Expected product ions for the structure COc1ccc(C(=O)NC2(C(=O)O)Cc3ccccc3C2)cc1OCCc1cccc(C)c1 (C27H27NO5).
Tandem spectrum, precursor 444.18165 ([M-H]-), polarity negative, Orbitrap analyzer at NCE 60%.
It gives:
#m/e	RelativeIntensity	annotation
115.05505	100	C9H7-
151.02735	60
108.02142	43
41.99814	36	CNO-
267.08993	20	C16H13NO3-
123.04486	18	C7H7O2-
158.06099	14	C10H8NO-
265.07401	12	C16H11NO3-
264.06641	12	C16H10NO3-
266.08191	10	C16H12NO3-
130.06615	9	C9H8N-
109.02913	8
133.01675	7
134.02468	6	C7H4NO2-
166.05101	5	C8H8NO3-
162.01950	5	C8H4NO3-
122.03697	5	C7H6O2-
249.05563	4	C16H9O3-
149.01237	4
107.01352	4
